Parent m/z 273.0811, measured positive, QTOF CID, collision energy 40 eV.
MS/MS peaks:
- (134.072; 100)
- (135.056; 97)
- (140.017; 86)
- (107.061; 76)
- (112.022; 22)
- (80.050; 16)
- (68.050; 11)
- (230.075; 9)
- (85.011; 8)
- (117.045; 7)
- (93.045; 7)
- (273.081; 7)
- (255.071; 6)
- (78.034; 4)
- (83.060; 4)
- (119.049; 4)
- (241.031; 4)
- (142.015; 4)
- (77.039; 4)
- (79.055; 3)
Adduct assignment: [M+H]+. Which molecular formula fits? C13H12N4OS. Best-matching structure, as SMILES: Cc1csc2[nH]c(C=Cc3ccn(C)n3)nc(=O)c12.
